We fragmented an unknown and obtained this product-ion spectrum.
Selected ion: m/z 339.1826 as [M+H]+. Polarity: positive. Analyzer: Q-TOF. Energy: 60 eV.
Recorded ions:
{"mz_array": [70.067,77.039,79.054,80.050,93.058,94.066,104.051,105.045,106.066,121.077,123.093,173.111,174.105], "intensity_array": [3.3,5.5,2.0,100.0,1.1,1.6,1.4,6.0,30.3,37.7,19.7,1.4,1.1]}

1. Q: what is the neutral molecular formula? C19H22N4O2
2. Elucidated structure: Cc1nc(C)c(C(=O)N(C)C2CCN(c3ccccc3)C2=O)nc1C
